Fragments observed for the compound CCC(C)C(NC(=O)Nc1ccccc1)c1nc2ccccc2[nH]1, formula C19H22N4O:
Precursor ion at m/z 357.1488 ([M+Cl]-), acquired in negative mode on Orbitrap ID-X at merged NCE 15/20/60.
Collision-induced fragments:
strong (>30%): 202.1340 [C12H16N3-] 321.1709 [C19H21N4O-]
medium (5-30%): 117.0452 [C7H5N2-] 357.1477
weak (<5%): 228.1133 [C13H14N3O-]
